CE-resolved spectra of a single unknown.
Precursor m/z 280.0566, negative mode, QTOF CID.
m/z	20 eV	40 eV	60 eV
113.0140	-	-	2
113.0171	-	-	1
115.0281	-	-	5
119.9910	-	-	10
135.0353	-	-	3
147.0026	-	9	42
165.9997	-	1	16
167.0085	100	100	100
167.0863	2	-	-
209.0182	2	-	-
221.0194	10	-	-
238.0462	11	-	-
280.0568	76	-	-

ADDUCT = [M-H]-
FRAGMENTS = 238.0462 C10H9FN3OS-; 167.0085 C7H4FN2S-; 165.9997 C7H3FN2S-; 147.0026 C7H3N2S-
FORMULA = C12H12FN3O2S
SMILES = CC(=O)NCCC(=O)Nc1nc2ccc(F)cc2s1
